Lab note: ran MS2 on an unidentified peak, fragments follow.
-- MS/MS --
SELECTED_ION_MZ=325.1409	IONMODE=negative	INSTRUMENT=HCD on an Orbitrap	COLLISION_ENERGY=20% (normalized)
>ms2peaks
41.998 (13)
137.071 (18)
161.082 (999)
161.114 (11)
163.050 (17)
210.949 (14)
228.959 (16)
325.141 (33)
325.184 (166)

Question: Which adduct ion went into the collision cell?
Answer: [M-H]-
Question: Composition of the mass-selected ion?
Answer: C16H17N6O2-
Question: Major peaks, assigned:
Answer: 161.082 C8H9N4-
Question: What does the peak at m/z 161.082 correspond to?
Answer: C8H9N4-
Question: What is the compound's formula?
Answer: C16H18N6O2
Question: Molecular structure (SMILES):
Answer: COc1ncccc1CNC(=O)Nc1cnc2c(c1)c(C)nn2C
